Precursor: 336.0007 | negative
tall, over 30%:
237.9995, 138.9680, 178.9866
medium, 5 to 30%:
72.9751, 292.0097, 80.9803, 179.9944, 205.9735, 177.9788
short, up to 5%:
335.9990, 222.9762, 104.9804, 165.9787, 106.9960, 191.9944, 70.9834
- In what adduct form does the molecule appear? [M-H]-
- Possible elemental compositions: C14H11NO5S2 (+0.3 ppm), C10H8FNO11 (-0.5 ppm), C14H6ClF6N (-3.9 ppm); 51 CHNOPSFCl formulas within 5 ppm
- Empirical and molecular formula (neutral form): C14H11NO5S2
- Assign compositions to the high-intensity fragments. 292.0097 C13H10NO3S2-; 237.9995 C10H8NO2S2-; 222.9762 C9H5NO2S2-; 205.9735 C9H4NOS2-; 179.9944 C8H6NS2-; 178.9866 C8H5NS2-; 177.9788 C8H4NS2-; 80.9803 C4HS-
- Rings/DBs: 10
- What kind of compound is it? Organoheterocyclic compounds / Bi- and oligothiophenes
- Structure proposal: COC(=O)c1sc(-c2cccs2)cc1NC(=O)C=CC(=O)O
- Instrument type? Orbitrap ID-X, MSn scans merged into one pseudo-MS2
- CE: stepped or merged NCE 15/20/40/60
